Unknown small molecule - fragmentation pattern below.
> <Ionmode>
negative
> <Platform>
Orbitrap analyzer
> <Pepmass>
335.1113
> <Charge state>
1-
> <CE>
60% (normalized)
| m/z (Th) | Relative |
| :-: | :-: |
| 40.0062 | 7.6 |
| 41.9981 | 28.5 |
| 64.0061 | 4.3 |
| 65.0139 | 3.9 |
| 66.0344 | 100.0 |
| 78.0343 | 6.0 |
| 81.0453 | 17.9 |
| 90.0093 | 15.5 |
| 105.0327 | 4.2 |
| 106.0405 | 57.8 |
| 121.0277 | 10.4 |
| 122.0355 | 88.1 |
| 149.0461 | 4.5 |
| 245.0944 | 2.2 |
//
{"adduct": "[M-H]-", "formula": "C16H15F3N4O", "smiles": "c1c(C(F)(F)F)cccc1C(C)(C)c1noc(-c2cc(C)[nH]n2)n1", "name": "5-(5-methyl-1H-pyrazol-3-yl)-3-{2-[3-(trifluoromethyl)phenyl]propan-2-yl}-1,2,4-oxadiazole"}
